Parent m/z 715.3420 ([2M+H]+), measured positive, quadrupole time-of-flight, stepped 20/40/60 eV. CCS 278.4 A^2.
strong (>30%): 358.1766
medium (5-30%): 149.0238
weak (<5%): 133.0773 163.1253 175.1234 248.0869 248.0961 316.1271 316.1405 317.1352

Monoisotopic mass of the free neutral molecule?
357.1689
Proposed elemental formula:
C19H23N3O4
Assigned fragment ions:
358.1766 C19H24N3O4+, 175.1234 C11H15N2+, 149.0238 C8H5O3+
SMILES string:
CC(C)n1cc(C2CN(C(=O)c3cccc4c3OCO4)CC2CO)cn1
What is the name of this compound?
[(3S,4R)-1-(1,3-dioxaindane-4-carbonyl)-4-[1-(propan-2-yl)-1H-pyrazol-4-yl]pyrrolidin-3-yl]methanol
